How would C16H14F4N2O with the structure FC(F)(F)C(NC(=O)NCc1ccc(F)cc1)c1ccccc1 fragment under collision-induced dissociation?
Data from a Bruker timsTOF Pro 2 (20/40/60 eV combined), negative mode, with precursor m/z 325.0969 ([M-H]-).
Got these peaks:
102.0351   48 C7H4N-
122.0415   49 C7H5FN-
134.0415   100 C8H5FN-
150.0364   53 C8H5FNO-
154.0471   32 C8H6F2N-
176.0390   31 C9H5FN2O-
255.0941   27 C15H12FN2O-
325.0974   43 C16H13F4N2O-
Collision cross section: 170.7
